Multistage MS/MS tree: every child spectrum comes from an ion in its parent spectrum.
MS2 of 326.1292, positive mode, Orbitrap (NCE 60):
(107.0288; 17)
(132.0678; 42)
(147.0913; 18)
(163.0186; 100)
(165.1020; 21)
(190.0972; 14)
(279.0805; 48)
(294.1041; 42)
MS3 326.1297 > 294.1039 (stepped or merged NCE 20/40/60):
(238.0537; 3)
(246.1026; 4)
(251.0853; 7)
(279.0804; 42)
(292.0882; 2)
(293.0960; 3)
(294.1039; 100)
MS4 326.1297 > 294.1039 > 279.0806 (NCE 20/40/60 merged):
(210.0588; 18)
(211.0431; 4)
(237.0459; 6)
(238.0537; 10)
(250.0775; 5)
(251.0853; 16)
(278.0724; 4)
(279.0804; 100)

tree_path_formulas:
C18H17FN3O2+ -(CH4O)-> C17H13FN3O+ -(CH3)-> C16H10FN3O+
adduct	[M+H]+
formula	C18H16FN3O2
name	N-(4-Cyclopropyl-6-ethylpyrimidin-2-yl)-5-fluorobenzofuran-2-carboxamide
smiles	CCc1cc(C2CC2)nc(NC(=O)c2cc3cc(F)ccc3o2)n1
